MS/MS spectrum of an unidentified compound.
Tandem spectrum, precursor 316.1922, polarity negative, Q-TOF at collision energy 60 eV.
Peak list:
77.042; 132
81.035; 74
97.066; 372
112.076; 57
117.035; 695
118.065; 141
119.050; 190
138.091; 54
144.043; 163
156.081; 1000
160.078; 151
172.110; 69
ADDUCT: [M-H]-
FORMULA: C19H27NO3
NAME: 5-(4,4-dimethyl-2-phenylpyrrolidin-1-yl)-3,3-dimethyl-5-oxopentanoic acid
SMILES: CC(C)(CC(=O)O)CC(=O)N1CC(C)(C)CC1c1ccccc1
